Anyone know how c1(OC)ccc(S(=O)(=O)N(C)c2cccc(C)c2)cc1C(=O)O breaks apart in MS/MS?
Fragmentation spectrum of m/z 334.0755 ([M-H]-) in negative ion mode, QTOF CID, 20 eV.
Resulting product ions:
77.040 20 (C6H5-) / 120.081 164 (C8H10N-) / 121.028 50 (C7H5O2-) / 139.995 77 (C6H4O2S-) / 141.002 999 (C6H5O2S-) / 155.996 24 / 169.999 24 / 170.005 33 /
171.012 190 (C7H7O3S-) / 184.043 92 (C8H10NO2S-) / 196.113 860 / 226.122 62 / 260.075 343 (C14H14NO2S-) / 290.086 225 (C15H16NO3S-)
